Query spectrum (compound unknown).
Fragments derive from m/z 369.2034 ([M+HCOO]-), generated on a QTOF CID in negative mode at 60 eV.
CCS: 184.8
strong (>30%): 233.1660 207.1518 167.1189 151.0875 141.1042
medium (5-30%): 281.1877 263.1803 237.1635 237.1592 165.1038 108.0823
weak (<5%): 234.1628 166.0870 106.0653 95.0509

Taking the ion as [M+HCOO]-, the neutral mass is 369.2034 - 44.9982 = 324.2052 Da.
Exam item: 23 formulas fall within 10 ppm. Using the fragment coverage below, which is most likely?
C17H28N2O4 +0.9 ppm, 100%
C18H24N6 -3.2 ppm, 99%
C18H29FN2S +5.1 ppm, 99%
C15H25FN6O -6.8 ppm, 100%
Tie-break: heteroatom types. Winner C17H28N2O4 (+0.9 ppm, RDBE 5); runner-up C15H25FN6O needs more element kinds.
Subformula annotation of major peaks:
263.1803 C15H23N2O2-, loss of C3H6O4
233.1660 C14H21N2O-, loss of C4H8O5
207.1518 C12H19N2O-, loss of C6H10O5
167.1189 C9H15N2O-, loss of C9H14O5
151.0875 C8H11N2O-, loss of C10H18O5
141.1042 C7H13N2O-, loss of C11H16O5
108.0823 C7H10N-, loss of C11H19NO6
Candidate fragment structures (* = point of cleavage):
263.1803 *NC1(C(=O)NC2CC(*)C23CCOCC3)CCCCC1
141.1042 *NC(=O)C1(N*)CCCCC1
Hit: 1-acetamido-N-[(1R,3R)-3-hydroxy-7-oxaspiro[3.5]nonan-1-yl]cyclohexane-1-carboxamide, C17H28N2O4, CC(=O)NC1(C(=O)NC2CC(O)C23CCOCC3)CCCCC1
